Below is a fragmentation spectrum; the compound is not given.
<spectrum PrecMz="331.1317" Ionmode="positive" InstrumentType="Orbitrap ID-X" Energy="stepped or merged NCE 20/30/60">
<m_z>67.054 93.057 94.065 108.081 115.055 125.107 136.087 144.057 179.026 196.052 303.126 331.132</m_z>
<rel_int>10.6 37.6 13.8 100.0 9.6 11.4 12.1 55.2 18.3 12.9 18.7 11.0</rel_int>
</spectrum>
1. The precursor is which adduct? [M+H]+
2. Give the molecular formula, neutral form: C17H19ClN4O
3. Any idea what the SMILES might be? N(C(=O)C1CC1c1ccc(Cl)cc1)C1CCc2c(nnn2C)C1
